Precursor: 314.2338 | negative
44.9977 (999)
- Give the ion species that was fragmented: [M+HCOO]-
- Give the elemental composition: C16H31NO2
- Rings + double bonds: 2
- Best-matching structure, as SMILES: CCCCC1CCC(C(=O)NCC(C)(O)CC)CC1
- Instrument: Orbitrap ID-X
- Which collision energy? NCE 20%
